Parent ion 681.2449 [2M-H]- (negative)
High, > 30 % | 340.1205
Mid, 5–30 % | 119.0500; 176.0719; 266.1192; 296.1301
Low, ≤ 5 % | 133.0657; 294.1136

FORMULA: C19H19NO5
FRAGMENTS: 340.1205 C19H18NO5-, 296.1301 C18H18NO3-, 266.1192 C17H16NO2-, 176.0719 C10H10NO2-, 119.0500 C8H7O-
GROUPS: carboxylic acid; amide; methoxy; benzene ring
SMILES: COc1ccc(CNC(=O)C2CCOc3ccccc32)cc1C(=O)O
INSTRUMENT: Bruker timsTOF Pro 2
COLLISION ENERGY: 20/40/60 eV combined
CCS: 254.0
